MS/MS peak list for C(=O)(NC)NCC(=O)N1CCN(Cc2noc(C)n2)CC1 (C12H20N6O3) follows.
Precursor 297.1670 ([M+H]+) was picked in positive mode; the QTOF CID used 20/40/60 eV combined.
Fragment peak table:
mz,intensity,formula
70.0656,25,C4H8N+
82.0655,35,C5H8N+
83.0606,35,C4H7N2+
84.0683,36,C4H8N2+
97.0766,53,C5H9N2+
98.0606,45,C5H8NO+
99.0922,548,C5H11N2+
111.0929,117,C6H11N2+
115.0503,38,C4H7N2O2+
125.0716,20,C6H9N2O+
127.0514,35,C5H7N2O2+
139.0871,70,C7H11N2O+
153.0663,120,C7H9N2O2+
156.1143,799,C7H14N3O+
182.0932,363,C8H12N3O2+
183.1251,354,C8H15N4O+
240.1460,999,C10H18N5O2+
266.1264,238,C11H16N5O3+
